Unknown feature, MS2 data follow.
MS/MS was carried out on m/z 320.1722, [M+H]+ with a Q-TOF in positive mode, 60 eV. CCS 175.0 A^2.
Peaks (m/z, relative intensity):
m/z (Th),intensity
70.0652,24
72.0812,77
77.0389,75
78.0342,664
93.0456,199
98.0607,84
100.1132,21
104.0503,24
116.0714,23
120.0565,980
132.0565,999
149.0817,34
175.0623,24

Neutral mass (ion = [M+H]+): 320.1722 - 1.0073 = 319.1649 Da.
Of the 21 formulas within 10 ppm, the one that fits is C15H21N5O3 (+1.5 ppm, RDBE 8).
Taking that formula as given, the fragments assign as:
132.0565 C7H6N3+, loss of C8H16N2O3
120.0565 C6H6N3+, loss of C9H16N2O3
98.0607 C5H8NO+, loss of C10H14N4O2
93.0456 C5H5N2+, loss of C10H17N3O3
78.0342 C5H4N+, loss of C10H18N4O3
Hence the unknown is CCOC(=O)NC(C(=O)NCc1nnc2ccccn12)C(C)C, corresponding to C15H21N5O3.
